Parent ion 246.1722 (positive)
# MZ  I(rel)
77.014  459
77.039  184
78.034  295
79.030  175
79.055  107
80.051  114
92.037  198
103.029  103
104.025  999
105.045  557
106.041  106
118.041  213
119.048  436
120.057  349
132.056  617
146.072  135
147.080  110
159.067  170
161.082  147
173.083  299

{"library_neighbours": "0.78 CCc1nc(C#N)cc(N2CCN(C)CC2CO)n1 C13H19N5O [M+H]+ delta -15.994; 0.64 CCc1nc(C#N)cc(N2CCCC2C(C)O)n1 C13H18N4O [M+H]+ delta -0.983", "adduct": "[M+H]+", "formula": "C13H19N5", "rdbe": "7", "smiles": "CCc1nc(C#N)cc(N2CC(C)NC(C)C2)n1", "name": "6-[(3R,5S)-3,5-dimethylpiperazin-1-yl]-2-ethylpyrimidine-4-carbonitrile", "instrument": "Bruker timsTOF Pro 2", "collision_energy": "60 eV", "ccs": "164.8"}
